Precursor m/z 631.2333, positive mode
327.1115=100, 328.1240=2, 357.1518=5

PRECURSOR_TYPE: [2M+Na]+
What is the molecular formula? C19H16N2O2
Main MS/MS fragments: 327.1115 C19H16N2NaO2+
Which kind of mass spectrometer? Bruker timsTOF Pro 2
Which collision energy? 20/40 eV combined
CCS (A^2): 246.6
